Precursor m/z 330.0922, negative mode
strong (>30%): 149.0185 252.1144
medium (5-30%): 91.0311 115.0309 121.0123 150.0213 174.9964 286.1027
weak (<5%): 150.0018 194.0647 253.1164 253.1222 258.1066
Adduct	[M-H]-
Formula	C16H17N3O3S
Smiles	O=C(O)C1C2CCCC2CN1C(=O)c1ccc(-c2cc[nH]n2)s1
Instrument	Bruker timsTOF Pro 2
Collision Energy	40 eV
Ccs	181.1
